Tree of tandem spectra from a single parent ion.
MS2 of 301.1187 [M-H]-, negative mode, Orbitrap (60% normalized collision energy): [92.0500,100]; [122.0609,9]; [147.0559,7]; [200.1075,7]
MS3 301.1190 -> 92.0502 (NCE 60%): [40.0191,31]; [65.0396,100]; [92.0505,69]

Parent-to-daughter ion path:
C16H17N2O4- -(C10H11NO4)-> C6H6N-
Q: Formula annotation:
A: C16H18N2O4
Q: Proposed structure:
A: O=C(O)CNC(=O)c1ccc(NC(=O)CC2C=CCC2)cc1
